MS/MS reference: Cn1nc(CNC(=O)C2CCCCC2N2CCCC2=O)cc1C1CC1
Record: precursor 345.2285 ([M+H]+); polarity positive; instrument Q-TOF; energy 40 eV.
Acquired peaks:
pico 79.0544 intens. 43
pico 81.0702 intens. 191
pico 86.0604 intens. 108
pico 109.0657 intens. 999
pico 135.0925 intens. 115
pico 194.1182 intens. 251
CCS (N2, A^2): 182.2
